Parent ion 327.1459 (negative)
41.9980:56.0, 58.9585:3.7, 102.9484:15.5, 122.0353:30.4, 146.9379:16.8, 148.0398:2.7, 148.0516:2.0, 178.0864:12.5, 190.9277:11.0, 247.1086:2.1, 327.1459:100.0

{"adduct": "[M-H]-", "neutral_mass": "328.1535", "formula": "C17H20N4O3", "fragments": "178.0864 C10H12NO2-; 122.0353 C5H4N3O-; 41.9980 CNO-", "smiles": "CC(C)Oc1ccc(C(=O)NCCNC(=O)c2cnccn2)cc1", "instrument": "Orbitrap ID-X", "collision_energy": "merged NCE 20/30/60"}
